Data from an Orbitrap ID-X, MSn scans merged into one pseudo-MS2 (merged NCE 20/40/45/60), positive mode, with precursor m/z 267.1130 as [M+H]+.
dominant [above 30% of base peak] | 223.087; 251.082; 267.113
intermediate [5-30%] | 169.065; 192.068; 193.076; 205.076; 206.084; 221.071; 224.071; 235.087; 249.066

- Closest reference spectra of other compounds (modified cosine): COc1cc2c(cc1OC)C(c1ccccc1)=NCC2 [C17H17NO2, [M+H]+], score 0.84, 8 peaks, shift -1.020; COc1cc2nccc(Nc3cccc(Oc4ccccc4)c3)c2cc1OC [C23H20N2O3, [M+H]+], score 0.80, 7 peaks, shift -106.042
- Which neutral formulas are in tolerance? C16H14N2O2 (+0.7 ppm), C11H17F3N2S (-2.7 ppm), C13H15FN2O3 (-3.6 ppm); 11 CHNOPSFCl formulas within 5 ppm
- Which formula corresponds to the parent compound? C16H14N2O2
- Major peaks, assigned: 251.082 C15H11N2O2+, 223.087 C14H11N2O+, 205.076 C14H9N2+
- State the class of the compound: Benzenoids > Benzene and substituted derivatives
- Contained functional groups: methoxy; nitrile; benzene ring; pyridine
- Structure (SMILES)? COc1ccc(C=C(C#N)c2cccnc2)cc1OC
